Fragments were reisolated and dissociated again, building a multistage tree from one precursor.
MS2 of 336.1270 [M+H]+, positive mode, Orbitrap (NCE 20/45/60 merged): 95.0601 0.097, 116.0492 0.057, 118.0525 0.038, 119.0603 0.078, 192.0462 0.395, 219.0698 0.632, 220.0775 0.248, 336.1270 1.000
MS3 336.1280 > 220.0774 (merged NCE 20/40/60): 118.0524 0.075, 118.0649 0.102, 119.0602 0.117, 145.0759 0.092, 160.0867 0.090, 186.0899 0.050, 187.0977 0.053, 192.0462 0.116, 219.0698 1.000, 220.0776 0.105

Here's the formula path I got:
C18H18N5S+ -(C8H6N)-> C10H12N4S+
formula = C18H17N5S
smiles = CCn1c(SCc2ccccc2C#N)nnc1-c1ccc(N)cc1
